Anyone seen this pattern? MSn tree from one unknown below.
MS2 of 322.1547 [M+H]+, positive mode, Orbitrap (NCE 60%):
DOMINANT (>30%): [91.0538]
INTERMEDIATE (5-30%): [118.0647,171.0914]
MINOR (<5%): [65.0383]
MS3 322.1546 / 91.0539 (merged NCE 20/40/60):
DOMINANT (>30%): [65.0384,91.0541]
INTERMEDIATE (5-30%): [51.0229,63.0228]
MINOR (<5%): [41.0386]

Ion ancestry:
C19H20N3O2+, minus C12H13N3O2 gives C7H7+
formula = C19H19N3O2
smiles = CC(NC(=O)OCc1ccccc1)c1ncc(-c2ccccc2)[nH]1
